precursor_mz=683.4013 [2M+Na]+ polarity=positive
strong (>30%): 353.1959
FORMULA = C18H26N4O2
FRAGMENTS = 353.1959 C18H26N4NaO2+
RDBE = 8
INSTRUMENT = Bruker timsTOF Pro 2
COLLISION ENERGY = 20/40/60 eV combined
CCS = 265.6
